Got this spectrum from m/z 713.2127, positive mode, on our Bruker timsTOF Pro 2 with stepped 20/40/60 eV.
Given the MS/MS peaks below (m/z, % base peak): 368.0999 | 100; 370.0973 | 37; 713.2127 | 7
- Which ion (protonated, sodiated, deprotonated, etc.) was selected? [2M+Na]+
- neutral_monoisotopic_mass: 345.1105
- Suggest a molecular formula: C15H16ClN7O
- Looking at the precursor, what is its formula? C30H32Cl2N14NaO2+
- Give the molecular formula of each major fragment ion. 368.0999 C15H16ClN7NaO+
